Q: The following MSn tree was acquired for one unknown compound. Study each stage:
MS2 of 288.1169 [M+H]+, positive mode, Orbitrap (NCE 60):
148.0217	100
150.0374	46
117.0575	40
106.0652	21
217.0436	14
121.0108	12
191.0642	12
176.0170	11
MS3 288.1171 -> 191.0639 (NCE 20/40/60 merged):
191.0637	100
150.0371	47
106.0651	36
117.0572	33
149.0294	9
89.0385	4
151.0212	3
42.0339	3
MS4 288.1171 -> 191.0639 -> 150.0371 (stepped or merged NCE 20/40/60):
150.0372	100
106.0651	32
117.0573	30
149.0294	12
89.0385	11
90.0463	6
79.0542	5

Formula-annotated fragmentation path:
C15H18N3OS+ -(C5H7NO)-> C10H11N2S+ -(C2H3N)-> C8H8NS+
Formula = C15H17N3OS
Smiles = Cc1nc(-c2ccccc2NC(=O)NC2CCC2)cs1
